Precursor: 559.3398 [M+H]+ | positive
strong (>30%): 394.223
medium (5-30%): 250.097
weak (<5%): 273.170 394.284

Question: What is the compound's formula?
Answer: C32H42N6O3
Question: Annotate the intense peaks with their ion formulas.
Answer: 394.223 C22H28N5O2+; 250.097 C15H12N3O+
Question: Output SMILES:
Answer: Cc1ccc(CCCO)c(NCc2ccc3nc(NCCCN4CCOCC4)n(Cc4nc(C)ccc4O)c3c2)c1
Question: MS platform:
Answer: Orbitrap ID-X
Question: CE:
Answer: NCE 20%
